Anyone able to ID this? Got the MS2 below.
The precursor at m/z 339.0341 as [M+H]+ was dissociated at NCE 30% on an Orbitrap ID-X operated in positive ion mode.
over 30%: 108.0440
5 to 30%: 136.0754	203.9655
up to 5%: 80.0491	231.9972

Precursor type [M+H]+; M(neutral) = 339.0341 - 1.0073 = 338.0268 Da.
Allowing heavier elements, C14H15BrN2O3 fits at +0.6 ppm (RDBE 8).
Here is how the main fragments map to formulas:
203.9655 C6H7BrNO2+, loss of C8H9NO
136.0754 C8H10NO+, loss of C6H6BrNO2
108.0440 C6H6NO+, loss of C8H10BrNO2
Q: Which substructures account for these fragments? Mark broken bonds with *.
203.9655 *N(C)C(=O)c1ccc(Br)o1
136.0754 *Cc1cccnc1OCC
Best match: 5-BROMO-N-[(2-ETHOXYPYRIDIN-3-YL)METHYL]-N-METHYLFURAN-2-CARBOXAMIDE (C14H15BrN2O3), SMILES C(c1cccnc1OCC)N(C)C(=O)c1ccc(Br)o1
